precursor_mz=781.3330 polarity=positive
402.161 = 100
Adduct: [2M+Na]+. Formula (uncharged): C19H23F2N3O3. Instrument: Bruker timsTOF Pro 2. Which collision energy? 20/40/60 eV combined. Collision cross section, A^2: 262.6.
